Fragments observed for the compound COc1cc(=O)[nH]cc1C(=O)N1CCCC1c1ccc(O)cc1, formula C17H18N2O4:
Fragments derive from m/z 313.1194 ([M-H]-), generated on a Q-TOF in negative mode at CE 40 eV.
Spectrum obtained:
65.9996,5 81.0224,14 94.0304,66 109.0172,75 122.0248,27 124.0404,100 132.0571,25 134.0128,18 136.0036,77 149.0350,9
150.0186,31 151.0262,8 152.0222,53 153.0302,36 162.0924,9 164.0228,7 165.0305,32 166.0382,13 167.0462,32 179.0466,75
CCS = 176.9
